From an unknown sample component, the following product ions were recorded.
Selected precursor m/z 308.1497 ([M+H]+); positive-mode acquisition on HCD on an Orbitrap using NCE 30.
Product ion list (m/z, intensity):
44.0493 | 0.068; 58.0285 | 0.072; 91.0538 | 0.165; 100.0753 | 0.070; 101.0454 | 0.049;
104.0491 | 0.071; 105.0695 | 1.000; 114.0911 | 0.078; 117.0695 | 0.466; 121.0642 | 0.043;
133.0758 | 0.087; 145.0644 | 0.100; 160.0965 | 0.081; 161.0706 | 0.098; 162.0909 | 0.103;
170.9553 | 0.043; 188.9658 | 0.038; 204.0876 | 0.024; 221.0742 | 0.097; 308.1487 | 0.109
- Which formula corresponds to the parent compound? C17H17N5O
- Elucidated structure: CC(NC(=O)Cn1nnc(-c2ccccc2)n1)c1ccccc1
